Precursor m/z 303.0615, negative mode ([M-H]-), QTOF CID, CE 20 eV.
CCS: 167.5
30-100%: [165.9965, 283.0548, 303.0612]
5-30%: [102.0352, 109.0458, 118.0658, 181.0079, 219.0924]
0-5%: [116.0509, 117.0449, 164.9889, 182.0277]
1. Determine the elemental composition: C15H13FN2O2S
2. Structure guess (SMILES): c1ccc(S(=O)(=O)NCCc2ccccc2F)cc1C#N
